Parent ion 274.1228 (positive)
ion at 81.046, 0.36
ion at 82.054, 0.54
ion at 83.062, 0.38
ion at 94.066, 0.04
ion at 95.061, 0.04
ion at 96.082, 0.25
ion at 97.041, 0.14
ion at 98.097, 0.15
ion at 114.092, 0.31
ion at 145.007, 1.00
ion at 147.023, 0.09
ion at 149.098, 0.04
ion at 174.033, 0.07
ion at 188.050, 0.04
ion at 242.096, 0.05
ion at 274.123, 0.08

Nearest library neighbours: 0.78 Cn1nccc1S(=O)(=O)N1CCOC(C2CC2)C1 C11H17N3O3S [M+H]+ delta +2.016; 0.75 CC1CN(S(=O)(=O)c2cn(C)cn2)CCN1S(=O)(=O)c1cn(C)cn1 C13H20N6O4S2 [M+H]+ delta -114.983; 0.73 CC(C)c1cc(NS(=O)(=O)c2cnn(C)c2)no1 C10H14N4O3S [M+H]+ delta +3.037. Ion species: [M+H]+. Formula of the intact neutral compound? C11H19N3O3S. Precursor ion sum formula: C11H20N3O3S+. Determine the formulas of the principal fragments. 147.023 C4H7N2O2S+, 145.007 C4H5N2O2S+, 114.092 C6H12NO+, 98.097 C6H12N+, 96.082 C6H10N+, 83.062 C4H7N2+, 82.054 C4H6N2+, 81.046 C4H5N2+. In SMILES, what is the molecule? COCC1CCN(S(=O)(=O)c2cn(C)cn2)CC1. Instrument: Bruker timsTOF Pro 2. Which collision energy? 40 eV. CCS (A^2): 163.0.
